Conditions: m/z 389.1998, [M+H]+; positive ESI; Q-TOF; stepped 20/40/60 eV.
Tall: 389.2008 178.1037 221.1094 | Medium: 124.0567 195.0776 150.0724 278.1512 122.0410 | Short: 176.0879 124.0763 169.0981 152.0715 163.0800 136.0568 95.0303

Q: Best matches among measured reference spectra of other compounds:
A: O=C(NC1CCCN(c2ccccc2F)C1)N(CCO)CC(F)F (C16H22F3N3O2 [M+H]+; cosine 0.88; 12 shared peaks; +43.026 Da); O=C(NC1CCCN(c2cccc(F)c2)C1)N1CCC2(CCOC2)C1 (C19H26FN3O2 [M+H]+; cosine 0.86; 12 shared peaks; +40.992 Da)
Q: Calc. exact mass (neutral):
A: 388.1911
Q: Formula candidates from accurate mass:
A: C28H24N2 (-3.7 ppm), C20H25FN4O3 (+3.7 ppm), C17H29ClF4N2O (+5.3 ppm), C15H26ClFN8O (+6.0 ppm), C16H34Cl2N2O4 (+7.6 ppm); 86 CHNOPSFCl formulas within 10 ppm
Q: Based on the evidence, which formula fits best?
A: C20H25FN4O3
Q: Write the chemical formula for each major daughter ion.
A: 221.1094 C12H14FN2O+, 178.1037 C11H13FN+, 124.0567 C7H7FN+
Q: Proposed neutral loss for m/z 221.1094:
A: C8H12N2O2
Q: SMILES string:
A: CC12CN(C(=O)NC3CCN(c4ccc(F)cc4)CC3)CC1(C)C(=O)NC2=O
